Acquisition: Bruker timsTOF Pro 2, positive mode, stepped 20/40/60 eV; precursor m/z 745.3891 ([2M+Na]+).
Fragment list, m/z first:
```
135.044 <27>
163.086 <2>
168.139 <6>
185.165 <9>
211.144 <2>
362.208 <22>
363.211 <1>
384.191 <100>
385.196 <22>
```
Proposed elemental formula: C19H27N3O4. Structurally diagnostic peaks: 135.044 = methylenedioxybenzyl or methoxybenzoyl. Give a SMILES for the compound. O=C(CC1CCCCC1)NCCNC(=O)NCc1ccc2c(c1)OCO2.
